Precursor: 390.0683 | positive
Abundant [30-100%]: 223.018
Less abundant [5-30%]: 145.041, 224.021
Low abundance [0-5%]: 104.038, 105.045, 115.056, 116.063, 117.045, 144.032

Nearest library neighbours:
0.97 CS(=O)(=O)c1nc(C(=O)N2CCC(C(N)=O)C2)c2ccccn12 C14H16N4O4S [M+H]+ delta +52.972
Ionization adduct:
[M+H]+
Which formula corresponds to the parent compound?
C18H16ClN3O3S
Deduce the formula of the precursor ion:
C18H17ClN3O3S+
Assigned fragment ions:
145.041 C8H5N2O+
What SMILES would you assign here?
CS(=O)(=O)c1nc(C(=O)NC2(c3cccc(Cl)c3)CC2)c2ccccn12
Instrument:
Bruker timsTOF Pro 2
Which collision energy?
40 eV
Collision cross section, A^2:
194.0
